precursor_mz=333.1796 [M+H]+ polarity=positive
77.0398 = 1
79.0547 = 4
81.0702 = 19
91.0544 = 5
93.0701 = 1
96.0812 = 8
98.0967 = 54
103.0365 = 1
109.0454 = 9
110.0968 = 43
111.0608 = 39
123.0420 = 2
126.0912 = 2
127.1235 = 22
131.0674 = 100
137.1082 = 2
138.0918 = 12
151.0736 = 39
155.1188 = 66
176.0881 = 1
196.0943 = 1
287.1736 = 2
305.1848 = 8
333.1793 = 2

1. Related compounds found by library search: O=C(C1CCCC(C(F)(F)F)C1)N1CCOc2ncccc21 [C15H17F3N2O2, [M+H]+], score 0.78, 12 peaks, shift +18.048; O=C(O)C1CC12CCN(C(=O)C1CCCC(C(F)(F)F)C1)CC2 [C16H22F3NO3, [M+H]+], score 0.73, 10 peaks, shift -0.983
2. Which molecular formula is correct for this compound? C16H23F3N2O2
3. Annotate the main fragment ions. 155.1188 C8H15N2O+; 151.0736 C7H10F3+; 131.0674 C7H9F2+; 127.1235 C7H15N2+; 111.0608 C7H8F+; 110.0968 C7H12N+; 98.0967 C6H12N+; 81.0702 C6H9+
4. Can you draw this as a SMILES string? O=C1CN(C(=O)C2CCCC(C(F)(F)F)C2)C2CCCCC2N1
5. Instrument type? Bruker timsTOF Pro 2
6. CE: 40 eV
7. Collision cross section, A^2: 178.3
